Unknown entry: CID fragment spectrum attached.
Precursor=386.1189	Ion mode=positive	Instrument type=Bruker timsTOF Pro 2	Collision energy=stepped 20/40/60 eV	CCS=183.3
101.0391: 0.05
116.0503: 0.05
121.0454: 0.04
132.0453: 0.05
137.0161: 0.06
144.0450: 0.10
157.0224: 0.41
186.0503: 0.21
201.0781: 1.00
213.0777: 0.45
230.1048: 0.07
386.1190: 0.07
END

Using [M+H]+, the arithmetic 386.1189 - 1.0073 gives 385.1116 Da for M.
Of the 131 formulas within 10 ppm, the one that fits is C19H17ClFN5O (+2.7 ppm, RDBE 13).
Breaking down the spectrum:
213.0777 C11H9N4O+, loss of C8H9ClFN
157.0224 C8H7ClF+, loss of C11H11N5O
121.0454 C8H6F+, loss of C11H12ClN5O
101.0391 C8H5+, loss of C11H13ClFN5O
Fragmentation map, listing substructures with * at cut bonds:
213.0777 *Cc1nnc2n(C)c(=O)c3ccccc3n12
157.0224 *C(C)c1c(F)cccc1Cl
121.0454 *c1cccc(F)c1C(*)C
The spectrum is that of 1-({[1-(2-chloro-6-fluorophenyl)ethyl]amino}methyl)-4-methyl-4H,5H-[1,2,4]triazolo[4,3-a]quinazolin-5-one, C19H17ClFN5O, SMILES CC(NCc1nnc2n(C)c(=O)c3ccccc3n12)c1c(F)cccc1Cl.
